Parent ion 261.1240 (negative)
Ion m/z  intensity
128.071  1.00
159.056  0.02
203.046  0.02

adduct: [M-H]-
candidate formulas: C14H18N2O3 (-1.8 ppm), C8H19N6O2P (+2.2 ppm), C7H15FN8O2 (+4.1 ppm); 8 CHNOPSFCl formulas within 5 ppm
formula: C14H18N2O3
precursor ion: C14H17N2O3-
fragments: 128.071 C6H10NO2-
rdbe: 7
name: 1-[(3-methylphenyl)carbamoyl]piperidine-4-carboxylic acid
smiles: Cc1cccc(NC(=O)N2CCC(C(=O)O)CC2)c1
instrument: Orbitrap ID-X, MSn scans merged into one pseudo-MS2
collision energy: NCE 15/20/40/60 merged
